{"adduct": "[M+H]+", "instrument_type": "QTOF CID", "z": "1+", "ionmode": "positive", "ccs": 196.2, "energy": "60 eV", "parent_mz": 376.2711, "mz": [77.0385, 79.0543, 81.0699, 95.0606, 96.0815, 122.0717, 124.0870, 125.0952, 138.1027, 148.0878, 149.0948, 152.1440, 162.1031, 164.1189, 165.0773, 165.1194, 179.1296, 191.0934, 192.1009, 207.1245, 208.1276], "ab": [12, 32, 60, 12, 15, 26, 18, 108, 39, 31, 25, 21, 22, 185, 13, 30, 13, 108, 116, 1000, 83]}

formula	C20H33N5O2
groups	urea; morpholine
smiles	CC(C)c1nnc2n1CC(NC(=O)N1CC(C)(C)OC3(CCCC3)C1)CC2
